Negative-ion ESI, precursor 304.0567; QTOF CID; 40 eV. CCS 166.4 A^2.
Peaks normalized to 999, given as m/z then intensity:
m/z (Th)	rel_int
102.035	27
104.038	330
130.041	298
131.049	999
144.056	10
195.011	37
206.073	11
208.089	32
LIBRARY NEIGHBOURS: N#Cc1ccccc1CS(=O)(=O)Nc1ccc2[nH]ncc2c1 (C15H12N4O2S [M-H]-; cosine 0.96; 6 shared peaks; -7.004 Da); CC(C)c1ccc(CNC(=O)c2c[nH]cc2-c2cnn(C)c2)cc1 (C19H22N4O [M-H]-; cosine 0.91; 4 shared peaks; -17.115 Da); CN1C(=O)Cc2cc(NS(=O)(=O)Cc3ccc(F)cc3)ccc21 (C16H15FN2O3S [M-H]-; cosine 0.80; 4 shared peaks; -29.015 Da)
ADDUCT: [M-H]-
FORMULA: C14H12FN3O2S
PRECURSOR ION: C14H11FN3O2S-
FRAGMENTS: 195.011 C7H5N3O2S-; 130.041 C7H4N3-
SMILES: O=S(=O)(Cc1ccccc1F)Nc1ccc2[nH]ncc2c1
